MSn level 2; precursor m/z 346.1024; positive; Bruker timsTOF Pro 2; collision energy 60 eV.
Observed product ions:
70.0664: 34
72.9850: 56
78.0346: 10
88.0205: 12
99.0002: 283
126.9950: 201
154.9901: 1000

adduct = [M+H]+
formula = C16H18ClF2NO3
smiles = O=C(c1ccc(OC2CCC2)cc1Cl)N1CCC(OC(F)F)C1
